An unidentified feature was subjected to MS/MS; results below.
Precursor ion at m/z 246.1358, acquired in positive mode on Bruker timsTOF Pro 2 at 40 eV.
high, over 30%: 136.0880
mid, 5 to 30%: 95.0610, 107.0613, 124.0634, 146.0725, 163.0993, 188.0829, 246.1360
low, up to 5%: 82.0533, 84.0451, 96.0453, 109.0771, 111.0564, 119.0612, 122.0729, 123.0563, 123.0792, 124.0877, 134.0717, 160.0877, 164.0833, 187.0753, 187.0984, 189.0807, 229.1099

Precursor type [M+H]+; M(neutral) = 246.1358 - 1.0073 = 245.1285 Da.
Against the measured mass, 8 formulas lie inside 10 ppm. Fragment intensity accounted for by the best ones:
C9H16FN5O2 -1.1 ppm, 86%
C10H20N3O2P -3.2 ppm, 82%
C12H15N5O +3.5 ppm, 99%
Best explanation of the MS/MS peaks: C12H15N5O (+3.5 ppm, RDBE 8).
Interpretation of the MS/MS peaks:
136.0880 C7H10N3+, loss of C5H6N2O
123.0563 C6H7N2O+, loss of C6H9N3
111.0564 C5H7N2O+, loss of C7H9N3
107.0613 C6H7N2+, loss of C6H9N3O
95.0610 C5H7N2+, loss of C7H9N3O
Structural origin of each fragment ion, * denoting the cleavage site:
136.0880 *CNc1cc(C)nc(C)n1
123.0563 *Cc1nc(C)cc(=O)[nH]1
111.0564 *c1nc(C)cc(=O)[nH]1
107.0613 *c1cc(C)nc(C)n1
Compound: 2-{[(2,6-dimethylpyrimidin-4-yl)amino]methyl}-6-methyl-3,4-dihydropyrimidin-4-one. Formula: C12H15N5O. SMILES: Cc1cc(NCc2nc(C)cc(=O)[nH]2)nc(C)n1.
A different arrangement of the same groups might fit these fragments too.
